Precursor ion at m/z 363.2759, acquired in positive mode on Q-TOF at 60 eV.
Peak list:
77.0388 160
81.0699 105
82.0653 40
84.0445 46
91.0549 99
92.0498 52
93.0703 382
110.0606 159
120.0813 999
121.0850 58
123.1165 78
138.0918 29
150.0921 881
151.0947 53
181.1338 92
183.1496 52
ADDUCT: [M+H]+
NEUTRAL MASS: 362.2682
PRECURSOR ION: C20H35N4O2+
FRAGMENTS: 150.0921 C9H12NO+; 120.0813 C8H10N+; 93.0703 C7H9+
FORMULA: C20H34N4O2
RDBE: 6
GROUPS: methoxy, secondary amine, urea, pyridine, piperidine
SMILES: COc1c(C)cnc(CN(C)C(=O)NC2CC(C)(C)NC(C)(C)C2)c1C
NAME: 3-[(4-methoxy-3,5-dimethylpyridin-2-yl)methyl]-3-methyl-1-(2,2,6,6-tetramethylpiperidin-4-yl)urea
